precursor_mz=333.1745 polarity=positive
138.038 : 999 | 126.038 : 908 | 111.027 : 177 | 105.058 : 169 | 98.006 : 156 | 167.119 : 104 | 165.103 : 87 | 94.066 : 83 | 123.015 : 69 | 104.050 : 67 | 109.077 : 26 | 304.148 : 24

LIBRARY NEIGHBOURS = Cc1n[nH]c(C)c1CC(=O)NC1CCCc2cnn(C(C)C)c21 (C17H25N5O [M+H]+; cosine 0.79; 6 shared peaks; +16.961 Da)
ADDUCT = [M+H]+
CANDIDATE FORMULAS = C17H24N4OS (+0.4 ppm), C14H22F6N2 (-4.5 ppm), C22H21FN2 (-5.0 ppm), C12H22ClFN8 (+9.7 ppm); 36 CHNOPSFCl formulas within 10 ppm
FORMULA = C17H24N4OS
PRECURSOR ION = C17H25N4OS+
FRAGMENTS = 167.119 C9H15N2O+, 165.103 C9H13N2O+, 138.038 C7H8NS+, 126.038 C6H8NS+, 123.015 C6H5NS+, 105.058 C7H7N+, 98.006 C4H4NS+, 94.066 C6H8N+
SMILES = C1(c2ccnn2CC)OCCC1CNCc1cnc(C2CC2)s1
NAME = [(2-cyclopropyl-1,3-thiazol-5-yl)methyl]({[(2R,3S)-2-(1-ethyl-1H-pyrazol-5-yl)oxolan-3-yl]methyl})amine
INSTRUMENT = Bruker timsTOF Pro 2
COLLISION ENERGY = 40 eV
CCS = 174.2
